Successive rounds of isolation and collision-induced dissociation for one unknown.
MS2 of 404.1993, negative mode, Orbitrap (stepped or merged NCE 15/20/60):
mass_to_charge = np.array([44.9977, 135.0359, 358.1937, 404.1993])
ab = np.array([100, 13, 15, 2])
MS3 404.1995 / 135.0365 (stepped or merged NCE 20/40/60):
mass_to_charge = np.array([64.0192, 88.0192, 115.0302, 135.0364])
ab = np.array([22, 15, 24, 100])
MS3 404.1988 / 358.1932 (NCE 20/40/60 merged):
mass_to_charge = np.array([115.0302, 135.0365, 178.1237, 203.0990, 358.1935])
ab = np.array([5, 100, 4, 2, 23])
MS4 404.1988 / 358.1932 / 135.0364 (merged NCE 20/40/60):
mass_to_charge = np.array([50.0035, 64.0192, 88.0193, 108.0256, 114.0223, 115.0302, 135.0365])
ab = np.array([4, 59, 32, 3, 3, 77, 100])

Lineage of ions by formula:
C21H27FN3O4-, minus C14H23NO4 gives C7H4FN2-
C21H27FN3O4-, minus CH2O2 gives C20H25FN3O2-, minus C13H21NO2 gives C7H4FN2-
1. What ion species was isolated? [M+HCOO]-
2. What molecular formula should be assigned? C20H26FN3O2
3. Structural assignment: C1CN(c2ccc(C#N)cc2F)CCC1C(=O)NCC1CCCC1OC
